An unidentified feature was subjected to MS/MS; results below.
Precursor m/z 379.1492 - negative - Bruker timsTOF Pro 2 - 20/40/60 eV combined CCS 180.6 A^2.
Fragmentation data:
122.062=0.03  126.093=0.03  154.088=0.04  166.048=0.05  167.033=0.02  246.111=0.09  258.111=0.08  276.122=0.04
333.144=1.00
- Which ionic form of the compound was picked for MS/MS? [M+HCOO]-
- Peak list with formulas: 333.144 C15H20F3N2O3-, 258.111 C13H15F3NO-, 246.111 C12H15F3NO-
- Which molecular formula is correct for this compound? C15H21F3N2O3
- Unsaturation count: 5
- In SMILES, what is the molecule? CNC(=O)C12CCOCC1CN(C(=O)C1(C(F)(F)F)CCC1)C2
